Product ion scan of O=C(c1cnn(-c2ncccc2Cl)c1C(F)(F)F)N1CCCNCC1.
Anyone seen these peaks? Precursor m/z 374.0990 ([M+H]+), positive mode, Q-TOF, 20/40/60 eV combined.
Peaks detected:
strong (>30%): 111.9957 273.9996 [C10H4ClF3N3O+] 374.0991 [C15H16ClF3N5O+]
medium (5-30%): 179.0015 246.0046 [C9H4ClF3N3+] 253.9934 [C10H3ClF2N3O+] 331.0577 [C13H11ClF3N4O+] 354.0935 [C15H15ClF2N5O+]
CCS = 180.5
